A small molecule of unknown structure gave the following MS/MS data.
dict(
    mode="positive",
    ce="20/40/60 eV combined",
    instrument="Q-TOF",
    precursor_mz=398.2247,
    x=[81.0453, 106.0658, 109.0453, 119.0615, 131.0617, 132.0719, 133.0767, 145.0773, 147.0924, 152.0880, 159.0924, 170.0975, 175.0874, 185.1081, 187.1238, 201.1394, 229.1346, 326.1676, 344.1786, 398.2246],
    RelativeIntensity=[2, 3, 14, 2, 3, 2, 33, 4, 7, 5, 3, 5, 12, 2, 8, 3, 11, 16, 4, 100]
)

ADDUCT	[M+H]+
FORMULA	C23H28FN3O2
GROUPS	amide; alcohol; benzene ring; pyrazole; aryl fluoride
SMILES	O=C(C1C2CCC1(c1ccnn1C1CCC1)C2)N(CCO)Cc1cccc(F)c1
